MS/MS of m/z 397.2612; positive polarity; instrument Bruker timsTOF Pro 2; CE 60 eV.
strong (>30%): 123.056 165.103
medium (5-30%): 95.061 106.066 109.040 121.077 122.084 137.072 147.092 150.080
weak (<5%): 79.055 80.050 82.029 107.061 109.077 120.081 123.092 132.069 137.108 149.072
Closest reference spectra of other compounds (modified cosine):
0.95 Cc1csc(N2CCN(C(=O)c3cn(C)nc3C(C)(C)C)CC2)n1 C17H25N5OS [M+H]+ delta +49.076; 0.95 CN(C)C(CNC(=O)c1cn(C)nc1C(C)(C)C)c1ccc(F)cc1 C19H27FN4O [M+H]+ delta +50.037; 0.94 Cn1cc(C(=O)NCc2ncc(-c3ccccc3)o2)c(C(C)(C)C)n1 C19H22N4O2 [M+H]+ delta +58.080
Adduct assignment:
[M+H]+
Which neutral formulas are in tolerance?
C14H34FN8O2P (+3.2 ppm), C23H32N4O2 (+3.5 ppm), C17H37FN4O3S (-7.9 ppm); 43 CHNOPSFCl formulas within 10 ppm
Neutral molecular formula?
C23H32N4O2
Which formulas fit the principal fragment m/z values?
165.103 C9H13N2O+; 150.080 C8H10N2O+; 147.092 C9H11N2+; 137.072 C7H9N2O+; 122.084 C7H10N2+; 121.077 C7H9N2+; 109.040 C5H5N2O+; 106.066 C7H8N+
Structure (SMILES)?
Cc1cccc(N(CC(=O)N2CCCCC2)C(=O)c2cn(C)nc2C(C)(C)C)c1
